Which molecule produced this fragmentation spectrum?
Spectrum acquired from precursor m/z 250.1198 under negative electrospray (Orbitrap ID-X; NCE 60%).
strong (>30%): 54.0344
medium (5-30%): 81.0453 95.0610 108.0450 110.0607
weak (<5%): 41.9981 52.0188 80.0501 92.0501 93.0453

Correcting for [M-H]-, the parent compound comes out at 250.1198 + 1.0073 = 251.1271 Da.
Entry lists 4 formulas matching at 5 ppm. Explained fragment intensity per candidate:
C12H17N3O3 +0.3 ppm, 100%
C10H19F2N3S +1.2 ppm, 76%
C7H18ClN7O +3.7 ppm, 92%
C9H18FN3O4 -4.2 ppm, 92%
Formula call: C12H17N3O3 | +0.3 ppm | RDBE 6
Product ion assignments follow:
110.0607 C6H8NO-, loss of C6H8N2O2
108.0450 C6H6NO-, loss of C6H10N2O2
95.0610 C5H7N2-, loss of C7H9NO3
81.0453 C4H5N2-, loss of C8H11NO3
54.0344 C3H4N-, loss of C9H12N2O3
52.0188 C3H2N-, loss of C9H14N2O3
Substructures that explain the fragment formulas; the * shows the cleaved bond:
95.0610 *c1cc(C)nn1C
ID: Cc1cc(C(=O)N2CCCCC2C(=O)O)n(C)n1  FORMULA: C12H17N3O3
